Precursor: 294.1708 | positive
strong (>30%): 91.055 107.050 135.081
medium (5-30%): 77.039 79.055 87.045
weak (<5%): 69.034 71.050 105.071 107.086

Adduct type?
[M+H]+
Formula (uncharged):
C16H23NO4
Q: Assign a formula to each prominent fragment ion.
135.081 C9H11O+, 107.050 C7H7O+, 91.055 C7H7+, 79.055 C6H7+, 77.039 C6H5+
Proposed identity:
3-ethoxy-N-[(3-ethoxyphenyl)methyl]oxolane-3-carboxamide
Canonical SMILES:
CCOc1cccc(CNC(=O)C2(OCC)CCOC2)c1
MS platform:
Bruker timsTOF Pro 2
CE:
40 eV
CCS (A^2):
172.8
